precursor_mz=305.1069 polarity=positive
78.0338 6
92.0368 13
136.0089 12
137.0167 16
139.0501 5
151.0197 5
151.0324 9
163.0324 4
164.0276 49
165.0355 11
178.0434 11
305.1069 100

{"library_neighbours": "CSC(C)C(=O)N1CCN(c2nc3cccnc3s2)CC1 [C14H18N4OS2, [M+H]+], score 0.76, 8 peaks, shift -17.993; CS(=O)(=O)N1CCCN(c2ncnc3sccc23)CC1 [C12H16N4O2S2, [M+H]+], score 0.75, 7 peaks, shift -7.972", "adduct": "[M+H]+", "formula": "C14H16N4O2S", "precursor_ion": "C14H17N4O2S+", "fragments": "164.0276 C7H6N3S+; 137.0167 C6H5N2S+; 92.0368 C5H4N2+", "smiles": "C(=O)(NC1CC1)C1CN(c2nc3cnccc3s2)CCO1", "instrument": "Orbitrap ID-X, MSn scans merged into one pseudo-MS2", "collision_energy": "stepped or merged NCE 20/40/60"}
